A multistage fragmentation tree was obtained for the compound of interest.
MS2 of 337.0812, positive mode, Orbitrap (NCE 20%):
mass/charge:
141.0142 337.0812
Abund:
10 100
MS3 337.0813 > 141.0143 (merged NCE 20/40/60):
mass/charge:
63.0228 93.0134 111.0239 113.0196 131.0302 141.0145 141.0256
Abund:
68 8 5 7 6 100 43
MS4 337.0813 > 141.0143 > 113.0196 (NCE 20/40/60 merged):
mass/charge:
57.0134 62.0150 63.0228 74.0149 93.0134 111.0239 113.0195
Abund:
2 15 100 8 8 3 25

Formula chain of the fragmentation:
C16H15F2N2O2S+ -(C9H12N2OS)-> C7H3F2O+ -(CO)-> C6H3F2+
Q: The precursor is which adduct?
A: [M+H]+
Q: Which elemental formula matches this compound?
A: C16H14F2N2O2S
Q: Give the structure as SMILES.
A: CC1(C)CC(=O)c2sc(NC(=O)c3c(F)cccc3F)nc2C1
